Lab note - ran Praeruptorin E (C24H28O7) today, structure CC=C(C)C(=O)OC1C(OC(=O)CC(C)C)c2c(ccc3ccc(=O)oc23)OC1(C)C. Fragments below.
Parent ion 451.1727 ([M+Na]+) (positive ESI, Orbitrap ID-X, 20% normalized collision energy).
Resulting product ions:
small, <5%: 349.1045 [C19H18NaO5+] / 227.0703 [C14H11O3+] | medium, 5-30%: 327.1228 [C19H19O5+] / 83.0489 [C5H7O+] | large, >30%: 451.1725 [C24H28NaO7+]
